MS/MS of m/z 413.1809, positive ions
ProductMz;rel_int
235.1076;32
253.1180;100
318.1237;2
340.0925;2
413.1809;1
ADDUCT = [M+H]+
FORMULA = C21H24N4O5
PRECURSOR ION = C21H25N4O5+
NAME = N-(BUTAN-2-YL)-2-{3-[3-(3,4-DIMETHOXYPHENYL)-1,2,4-OXADIAZOL-5-YL]-2-OXO-1,2-DIHYDROPYRIDIN-1-YL}ACETAMIDE
SMILES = CCC(C)NC(=O)Cn1cccc(-c2nc(-c3ccc(OC)c(OC)c3)no2)c1=O
INSTRUMENT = Orbitrap ID-X
COLLISION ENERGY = NCE 20
